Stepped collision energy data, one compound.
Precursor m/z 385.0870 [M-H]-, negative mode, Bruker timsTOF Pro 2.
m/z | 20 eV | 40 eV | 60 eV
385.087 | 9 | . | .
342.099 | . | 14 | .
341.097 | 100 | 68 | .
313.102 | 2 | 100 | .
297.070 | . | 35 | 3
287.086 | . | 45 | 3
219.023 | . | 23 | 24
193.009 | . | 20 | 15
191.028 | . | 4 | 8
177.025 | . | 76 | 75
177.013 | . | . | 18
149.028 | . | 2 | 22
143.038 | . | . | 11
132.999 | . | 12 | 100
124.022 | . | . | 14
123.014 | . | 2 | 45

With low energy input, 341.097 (C18H17N2O3S-) is the prominent product ion; with high energy input, 132.999 (C7H3NS-) is.
FRAGMENTS: 341.097 C18H17N2O3S-, 313.102 C17H17N2O2S-, 297.070 C16H13N2O2S-, 287.086 C15H15N2O2S-, 219.023 C10H7N2O2S-, 177.025 C9H7NOS-, 177.013 C8H5N2OS-, 132.999 C7H3NS-
FORMULA: C19H18N2O5S
SMILES: COc1ccc(CNC(=O)c2ccc3c(c2)NC(=O)C(C)S3)cc1C(=O)O
